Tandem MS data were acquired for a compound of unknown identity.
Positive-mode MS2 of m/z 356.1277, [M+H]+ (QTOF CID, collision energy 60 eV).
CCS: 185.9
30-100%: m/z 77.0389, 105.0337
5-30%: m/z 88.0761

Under [M+H]+, neutral M equals 356.1277 - 1.0073 = 355.1204 Da.
How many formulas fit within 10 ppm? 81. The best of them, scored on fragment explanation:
C13H15F2N7O3 -0.1 ppm, 100%
C10H20Cl2FN9 +0.4 ppm, 100%
C15H21N3O5S +0.7 ppm, 100%
C23H17NO3 -1.2 ppm, 100%
In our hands C15H21N3O5S and C23H17NO3 covered the product ions equally; we went with C15H21N3O5S (+0.7 ppm, RDBE 7).
Here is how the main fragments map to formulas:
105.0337 C7H5O+, loss of C8H17N3O4S; benzoyl
88.0761 C4H10NO+, loss of C11H12N2O4S
77.0389 C6H5+, loss of C9H17N3O5S; phenyl
Suggested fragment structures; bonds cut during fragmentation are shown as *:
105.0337 *C(=O)c1ccccc1
88.0761 *N1CCOCC1
77.0389 *c1ccccc1
Everything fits O=C(CNC(=O)c1ccccc1)NCCS(=O)(=O)N1CCOCC1, a C15H21N3O5S molecule.
